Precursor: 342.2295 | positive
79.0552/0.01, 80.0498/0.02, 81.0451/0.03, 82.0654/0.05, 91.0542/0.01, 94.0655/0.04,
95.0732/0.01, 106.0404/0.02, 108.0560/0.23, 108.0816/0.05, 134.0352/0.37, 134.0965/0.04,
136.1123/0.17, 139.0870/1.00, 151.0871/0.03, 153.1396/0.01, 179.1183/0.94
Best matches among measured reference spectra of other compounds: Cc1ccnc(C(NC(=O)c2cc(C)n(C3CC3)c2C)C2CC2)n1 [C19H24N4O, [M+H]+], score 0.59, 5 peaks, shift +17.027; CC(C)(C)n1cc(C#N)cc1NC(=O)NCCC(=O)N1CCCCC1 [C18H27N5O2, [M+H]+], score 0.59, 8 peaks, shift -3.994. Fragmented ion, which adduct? [M+H]+. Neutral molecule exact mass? 341.2216. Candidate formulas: C11H29ClFN9 (+1.1 ppm), C16H28FN5O2 (-1.4 ppm), C19H27N5O (+1.9 ppm), C12H32N5O4P (+8.9 ppm); 18 CHNOPSFCl formulas within 10 ppm. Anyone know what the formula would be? C19H27N5O. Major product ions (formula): 179.1183 C10H15N2O+, 139.0870 C7H11N2O+, 136.1123 C9H14N+, 134.0965 C9H12N+, 134.0352 C6H4N3O+, 108.0816 C7H10N+, 108.0560 C5H6N3+, 82.0654 C5H8N+. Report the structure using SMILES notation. C#CCCN1CCC(NC(=O)Nc2cc(C#N)cn2C(C)(C)C)CC1. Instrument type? Bruker timsTOF Pro 2. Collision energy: 40 eV. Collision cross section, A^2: 192.5.
